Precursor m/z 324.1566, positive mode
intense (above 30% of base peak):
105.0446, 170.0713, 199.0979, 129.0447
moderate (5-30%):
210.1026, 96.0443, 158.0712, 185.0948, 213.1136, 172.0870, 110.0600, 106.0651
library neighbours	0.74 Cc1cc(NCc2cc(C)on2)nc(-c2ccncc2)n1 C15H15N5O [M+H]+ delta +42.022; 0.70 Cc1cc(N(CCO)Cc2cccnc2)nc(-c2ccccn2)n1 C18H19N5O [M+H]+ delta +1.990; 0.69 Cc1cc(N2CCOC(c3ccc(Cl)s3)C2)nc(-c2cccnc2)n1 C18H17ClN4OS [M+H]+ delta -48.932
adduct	[M+H]+
neutral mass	323.1495
formula	C16H17N7O
rdbe	12
groups	alcohol, pyridine, pyrimidine
smiles	Cc1cc(N2CC(O)(c3cnnn3C)C2)nc(-c2ccccn2)n1
instrument	Orbitrap ID-X
collision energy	NCE 60%
